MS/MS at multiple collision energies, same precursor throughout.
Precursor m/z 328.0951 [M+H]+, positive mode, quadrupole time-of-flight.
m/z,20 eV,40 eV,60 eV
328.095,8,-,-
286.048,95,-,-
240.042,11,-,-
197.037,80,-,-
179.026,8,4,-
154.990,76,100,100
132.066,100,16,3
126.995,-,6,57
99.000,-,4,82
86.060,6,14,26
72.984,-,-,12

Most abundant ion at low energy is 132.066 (C5H10NO3+); at high energy it is 154.990 (C7H4ClO2+).
Suggest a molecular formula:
C15H18ClNO5
Proposed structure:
O=C(O)C1CN(C(=O)c2cc(Cl)ccc2OC(C)C)CCO1
